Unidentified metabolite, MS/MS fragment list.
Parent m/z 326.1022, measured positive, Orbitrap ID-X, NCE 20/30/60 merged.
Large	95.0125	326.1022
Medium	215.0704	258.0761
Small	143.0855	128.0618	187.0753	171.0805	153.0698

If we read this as [M+H]+, the neutral should be 326.1022 - 1.0073 = 325.0949 Da.
How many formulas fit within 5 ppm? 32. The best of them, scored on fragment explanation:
C18H15NO5 -0.3 ppm, 100%
C13H16ClN5O3 +2.3 ppm, 100%
C12H16N5O4P +2.9 ppm, 100%
Tied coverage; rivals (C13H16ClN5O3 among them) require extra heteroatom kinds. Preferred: C18H15NO5, -0.3 ppm, RDBE 12.
Taking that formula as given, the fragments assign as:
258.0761 C14H12NO4+, loss of C4H4O
215.0704 C13H11O3+, loss of C5H5NO2
95.0125 C5H3O2+, loss of C13H13NO3
Each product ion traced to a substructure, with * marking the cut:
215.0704 *CCc1ccc(OC(=O)c2ccco2)cc1
The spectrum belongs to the C18H15NO5 compound O=C(NCCc1ccc(OC(=O)c2ccco2)cc1)c1ccco1.
